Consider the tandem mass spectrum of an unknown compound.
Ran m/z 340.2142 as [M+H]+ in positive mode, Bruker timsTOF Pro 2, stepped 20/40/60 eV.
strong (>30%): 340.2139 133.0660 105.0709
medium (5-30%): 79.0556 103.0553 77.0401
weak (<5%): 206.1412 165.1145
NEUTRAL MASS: 339.2059
PRECURSOR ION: C19H26N5O+
DIAGNOSTIC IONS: 77.0401 = phenyl
FORMULA: C19H25N5O
GROUPS: amide; aniline nitrogen; benzene ring; piperazine; pyrimidine
SMILES: Cc1ccc(C(=O)N2CCN(c3ccnc(N(C)C)n3)CC2)cc1C
